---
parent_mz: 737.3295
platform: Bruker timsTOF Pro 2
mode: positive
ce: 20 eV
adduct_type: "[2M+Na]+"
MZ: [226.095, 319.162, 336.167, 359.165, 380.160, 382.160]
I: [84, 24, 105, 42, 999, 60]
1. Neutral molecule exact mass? 357.1689
2. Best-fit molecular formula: C19H23N3O4
3. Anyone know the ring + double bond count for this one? 10
4. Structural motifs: carboxylic acid, amide, benzene ring, pyrimidine
5. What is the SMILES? CCN(Cc1nc2ccccc2c(=O)[nH]1)C(=O)C(C(=O)O)C1CCCC1
